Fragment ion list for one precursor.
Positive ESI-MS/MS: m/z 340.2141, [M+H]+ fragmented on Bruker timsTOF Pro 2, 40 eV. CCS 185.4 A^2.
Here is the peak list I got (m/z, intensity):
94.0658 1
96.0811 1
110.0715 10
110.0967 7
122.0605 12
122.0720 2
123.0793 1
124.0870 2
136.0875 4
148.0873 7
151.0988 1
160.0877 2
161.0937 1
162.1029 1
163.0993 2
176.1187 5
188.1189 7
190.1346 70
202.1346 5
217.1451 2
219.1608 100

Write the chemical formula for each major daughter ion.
219.1608 C12H19N4+, 190.1346 C11H16N3+, 188.1189 C11H14N3+, 176.1187 C10H14N3+, 148.0873 C8H10N3+, 122.0605 C7H8NO+, 110.0967 C7H12N+, 110.0715 C5H8N3+
State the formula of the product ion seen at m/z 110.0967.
C7H12N+
What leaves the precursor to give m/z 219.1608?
C7H7NO
Formula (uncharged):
C19H25N5O
Unsaturation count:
10
Structure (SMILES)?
Cc1cc(C)c(C(=O)N2CC(c3nc(C4CC4)n[nH]3)C(C3CC3)C2)[nH]1
